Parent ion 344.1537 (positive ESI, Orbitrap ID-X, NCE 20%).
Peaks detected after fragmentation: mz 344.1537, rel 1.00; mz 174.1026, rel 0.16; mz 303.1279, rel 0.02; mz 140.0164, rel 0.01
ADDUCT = [M+H]+
FORMULA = C17H21N5OS
SMILES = Cc1nc(C)c(C(=O)N(C)C2CN(c3cc4c(nn3)CCC4)C2)s1
